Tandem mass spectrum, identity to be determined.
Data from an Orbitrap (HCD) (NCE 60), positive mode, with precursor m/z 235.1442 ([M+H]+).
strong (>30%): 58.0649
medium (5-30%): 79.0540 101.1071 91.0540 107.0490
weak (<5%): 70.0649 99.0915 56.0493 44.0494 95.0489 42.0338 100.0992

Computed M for [M+H]+: 235.1442 - 1.0073 = 234.1369
Mass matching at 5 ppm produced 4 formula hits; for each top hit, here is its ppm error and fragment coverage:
C13H18N2O2 +0.4 ppm, 100%
C6H18N8S -2.5 ppm, 91%
C8H19ClN6 +4.1 ppm, 80%
m/z 91.0540 -> C7H7+ (from C13H18N2O2); no match within C6H18N8S.
The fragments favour C13H18N2O2 (+0.4 ppm; RDBE 6).
The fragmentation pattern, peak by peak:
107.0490 C7H7O+, loss of C6H12N2O
101.1071 C5H13N2+, loss of C8H6O2
91.0540 C7H7+, loss of C6H12N2O2; benzyl/tropylium
79.0540 C6H7+, loss of C7H12N2O2
70.0649 C4H8N+, loss of C9H11NO2
58.0649 C3H8N+, loss of C10H11NO2
Here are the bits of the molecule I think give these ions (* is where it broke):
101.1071 *N1CCN(C)CC1
91.0540 *C(*)c1ccccc1
79.0540 *c1ccccc1
Structure: c1cccc(C(C(=O)O)N2CCN(C)CC2)c1 (C13H18N2O2).
